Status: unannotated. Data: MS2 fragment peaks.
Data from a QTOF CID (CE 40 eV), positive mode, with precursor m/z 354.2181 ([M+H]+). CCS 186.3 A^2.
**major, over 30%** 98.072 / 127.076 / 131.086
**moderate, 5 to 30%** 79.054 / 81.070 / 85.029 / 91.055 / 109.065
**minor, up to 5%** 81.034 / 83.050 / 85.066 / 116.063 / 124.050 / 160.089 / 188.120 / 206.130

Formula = C21H27N3O2
Smiles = Cc1cnn(C2CCCc3ccccc32)c1NC(=O)CCC1CCCO1
